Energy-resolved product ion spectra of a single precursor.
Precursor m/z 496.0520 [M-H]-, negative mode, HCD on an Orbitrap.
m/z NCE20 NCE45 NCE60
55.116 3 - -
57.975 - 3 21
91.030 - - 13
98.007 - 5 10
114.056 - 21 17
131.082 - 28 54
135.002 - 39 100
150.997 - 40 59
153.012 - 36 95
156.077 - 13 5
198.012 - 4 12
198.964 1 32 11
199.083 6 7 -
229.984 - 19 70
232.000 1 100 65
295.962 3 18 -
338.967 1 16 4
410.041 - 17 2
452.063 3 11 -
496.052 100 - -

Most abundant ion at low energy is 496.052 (C17H18N7O5S3-); at high energy it is 135.002 (C6H3N2S-).
1. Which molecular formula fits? C17H19N7O5S3
2. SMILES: c12nsnc1cccc2S(=O)(=O)Nc1ccsc1C(=O)NC(CCCN=C(N)N)C(=O)O
